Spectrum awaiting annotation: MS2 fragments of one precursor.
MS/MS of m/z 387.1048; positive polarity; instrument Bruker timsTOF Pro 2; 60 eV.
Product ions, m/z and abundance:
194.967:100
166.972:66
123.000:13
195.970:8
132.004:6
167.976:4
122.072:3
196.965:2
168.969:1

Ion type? [M+H]+. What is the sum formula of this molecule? C19H19ClN4OS. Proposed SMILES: Cc1ccc(N2CCCN(C(=O)c3sc4ccccc4c3Cl)CC2)nn1.
